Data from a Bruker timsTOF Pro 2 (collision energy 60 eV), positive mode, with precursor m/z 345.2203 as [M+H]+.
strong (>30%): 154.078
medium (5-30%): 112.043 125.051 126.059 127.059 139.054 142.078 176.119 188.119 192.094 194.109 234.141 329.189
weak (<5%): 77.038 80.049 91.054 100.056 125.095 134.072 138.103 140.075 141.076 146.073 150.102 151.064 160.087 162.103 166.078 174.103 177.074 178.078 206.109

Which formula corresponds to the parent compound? C18H25FN6. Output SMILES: CCc1ncnc(N2CC(c3nc(C(C)C)n[nH]3)C(C3CC3)C2)c1F.
